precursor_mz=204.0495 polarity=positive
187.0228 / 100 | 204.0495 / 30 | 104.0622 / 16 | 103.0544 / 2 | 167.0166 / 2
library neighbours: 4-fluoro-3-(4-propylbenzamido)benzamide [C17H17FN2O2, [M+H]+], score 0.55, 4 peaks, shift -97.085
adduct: [M+H]+
formula: C8H10FNO2S
groups: primary amine, benzene ring
smiles: NCCc1ccc(S(=O)(=O)F)cc1
instrument: Orbitrap ID-X
collision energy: NCE 20%
